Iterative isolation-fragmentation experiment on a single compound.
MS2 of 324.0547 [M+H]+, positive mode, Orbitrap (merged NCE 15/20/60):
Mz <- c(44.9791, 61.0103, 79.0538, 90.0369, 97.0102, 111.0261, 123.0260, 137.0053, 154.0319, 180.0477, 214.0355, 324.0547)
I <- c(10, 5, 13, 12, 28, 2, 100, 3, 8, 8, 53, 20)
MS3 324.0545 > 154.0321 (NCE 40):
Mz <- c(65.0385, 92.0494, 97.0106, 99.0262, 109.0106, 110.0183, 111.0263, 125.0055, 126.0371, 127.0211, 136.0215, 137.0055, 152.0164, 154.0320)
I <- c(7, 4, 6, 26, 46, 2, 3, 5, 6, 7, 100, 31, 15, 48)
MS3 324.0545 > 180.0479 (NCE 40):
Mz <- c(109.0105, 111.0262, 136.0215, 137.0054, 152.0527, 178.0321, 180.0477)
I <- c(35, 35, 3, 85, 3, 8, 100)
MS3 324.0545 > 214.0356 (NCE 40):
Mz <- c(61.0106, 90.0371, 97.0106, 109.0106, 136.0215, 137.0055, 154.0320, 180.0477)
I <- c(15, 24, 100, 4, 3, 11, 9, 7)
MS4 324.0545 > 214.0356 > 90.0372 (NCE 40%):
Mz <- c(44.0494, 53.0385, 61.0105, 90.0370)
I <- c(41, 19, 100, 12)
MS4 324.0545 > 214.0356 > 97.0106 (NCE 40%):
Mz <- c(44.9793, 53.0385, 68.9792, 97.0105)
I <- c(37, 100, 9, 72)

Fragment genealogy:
C15H18NOS3+ -(C8H10S2)-> C7H8NOS+
C15H18NOS3+ -(C6H8S2)-> C9H10NOS+
C15H18NOS3+ -(C6H6S)-> C9H12NOS2+ -(C6H4OS)-> C3H8NS+
C15H18NOS3+ -(C6H6S)-> C9H12NOS2+ -(C4H7NOS)-> C5H5S+
1. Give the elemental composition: C15H17NOS3
2. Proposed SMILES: O=C(Cc1cccs1)N1CCSC(c2cccs2)CC1
